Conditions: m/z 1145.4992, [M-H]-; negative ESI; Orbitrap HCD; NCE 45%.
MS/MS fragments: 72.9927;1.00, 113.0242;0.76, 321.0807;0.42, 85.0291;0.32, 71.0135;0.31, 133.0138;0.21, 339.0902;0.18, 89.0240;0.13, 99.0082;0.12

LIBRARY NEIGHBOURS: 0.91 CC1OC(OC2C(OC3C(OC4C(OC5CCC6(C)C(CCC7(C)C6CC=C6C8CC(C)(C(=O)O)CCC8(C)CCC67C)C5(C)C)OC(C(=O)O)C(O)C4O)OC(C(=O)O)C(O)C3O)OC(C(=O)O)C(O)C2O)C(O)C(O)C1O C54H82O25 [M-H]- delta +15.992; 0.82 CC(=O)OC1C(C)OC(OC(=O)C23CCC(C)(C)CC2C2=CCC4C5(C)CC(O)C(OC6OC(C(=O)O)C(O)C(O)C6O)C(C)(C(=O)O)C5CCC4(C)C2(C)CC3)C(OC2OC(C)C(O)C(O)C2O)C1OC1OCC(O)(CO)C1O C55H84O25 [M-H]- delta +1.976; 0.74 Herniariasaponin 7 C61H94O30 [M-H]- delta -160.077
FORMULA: C54H82O26
DIAGNOSTIC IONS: 113.0242 = hexuronic-acid or hexose ring fragment
CLASS: Terpene glycosides
SMILES: OC1C(O)C(C(=O)O)OC(OC2C(OC3CCC4(C)C(CCC5(C)C4CC=C4C6CC(C)(C(=O)O)CCC6(C)CCC45C)C3(C)CO)OC(C(=O)O)C(O)C2O)C1OC1OC(C(=O)O)C(O)C(O)C1OC1OC(C)C(O)C(O)C1O
